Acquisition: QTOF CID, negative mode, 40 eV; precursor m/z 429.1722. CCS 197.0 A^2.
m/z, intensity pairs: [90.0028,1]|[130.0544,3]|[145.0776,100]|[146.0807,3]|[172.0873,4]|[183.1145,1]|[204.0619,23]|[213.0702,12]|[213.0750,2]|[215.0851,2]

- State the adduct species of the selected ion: [M-H]-
- Exact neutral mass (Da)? 430.1787
- Ion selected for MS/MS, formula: C20H25N6O3S-
- Assigned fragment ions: 213.0702 C9H13N2O2S-, 204.0619 C10H10N3S-
- Ion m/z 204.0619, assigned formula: C10H10N3S-
- Loss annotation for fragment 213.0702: C11H12N4O
- Proposed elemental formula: C20H26N6O3S
- double_bond_equivalents: 11
- Groups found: amide, imide, urea, thioether, benzene ring
- Predicted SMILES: C1CC(C(=O)NC(N)=O)CCC1NC(=O)CSc1nncn1-c1ccccc1CC
